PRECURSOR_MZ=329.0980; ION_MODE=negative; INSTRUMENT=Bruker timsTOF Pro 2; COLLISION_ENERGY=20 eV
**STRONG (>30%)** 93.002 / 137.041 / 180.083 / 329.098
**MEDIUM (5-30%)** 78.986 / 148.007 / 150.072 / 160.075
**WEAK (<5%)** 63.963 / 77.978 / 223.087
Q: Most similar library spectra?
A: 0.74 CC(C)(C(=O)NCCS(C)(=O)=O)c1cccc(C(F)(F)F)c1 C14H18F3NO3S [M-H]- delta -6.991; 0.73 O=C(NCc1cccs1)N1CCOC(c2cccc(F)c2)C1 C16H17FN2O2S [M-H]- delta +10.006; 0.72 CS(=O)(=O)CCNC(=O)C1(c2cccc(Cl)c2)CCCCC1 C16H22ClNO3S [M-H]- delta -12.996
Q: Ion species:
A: [M-H]-
Q: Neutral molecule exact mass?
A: 330.1050
Q: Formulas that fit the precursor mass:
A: C14H19FN2O4S (+1.0 ppm), C9H20ClFN6O2S (+3.6 ppm), C16H21Cl2FN2 (-4.0 ppm), C12H19ClN6OS (+7.0 ppm); 71 CHNOPSFCl formulas within 10 ppm
Q: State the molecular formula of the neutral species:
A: C14H19FN2O4S
Q: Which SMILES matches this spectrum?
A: CS(=O)(=O)CCNC(=O)N1CCOC(c2cccc(F)c2)C1
